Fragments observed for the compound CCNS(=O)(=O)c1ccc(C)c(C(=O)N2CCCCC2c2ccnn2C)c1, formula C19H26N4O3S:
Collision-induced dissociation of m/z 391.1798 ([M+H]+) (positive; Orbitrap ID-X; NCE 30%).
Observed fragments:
**dominant** 226.0532
**intermediate** 149.0230,228.0803,149.1070,282.1272,391.1799,309.1271,199.0533
**minor** 110.0596,83.0486,57.0696,71.0850,183.0110
